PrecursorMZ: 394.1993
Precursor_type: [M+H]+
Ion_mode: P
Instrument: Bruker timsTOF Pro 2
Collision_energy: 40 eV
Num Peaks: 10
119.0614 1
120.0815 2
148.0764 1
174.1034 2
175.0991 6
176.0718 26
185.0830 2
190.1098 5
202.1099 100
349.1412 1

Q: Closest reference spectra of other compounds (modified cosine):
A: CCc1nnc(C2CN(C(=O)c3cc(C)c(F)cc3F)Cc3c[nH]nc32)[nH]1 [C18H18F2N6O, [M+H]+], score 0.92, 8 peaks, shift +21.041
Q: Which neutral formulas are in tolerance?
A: C20H23N7O2 (+1.8 ppm), C19H28ClN5O2 (-2.9 ppm), C14H31ClF3N5S (-5.2 ppm); 75 CHNOPSFCl formulas within 10 ppm
Q: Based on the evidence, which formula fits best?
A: C20H23N7O2
Q: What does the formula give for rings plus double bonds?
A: 13
Q: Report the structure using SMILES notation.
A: CCc1nnc(C2CN(C(=O)c3ccc(C(=O)N(C)C)cc3)Cc3c[nH]nc32)[nH]1
Q: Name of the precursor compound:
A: 4-[7-(5-ethyl-4H-1,2,4-triazol-3-yl)-2H,4H,5H,6H,7H-pyrazolo[4,3-c]pyridine-5-carbonyl]-N,N-dimethylbenzamide
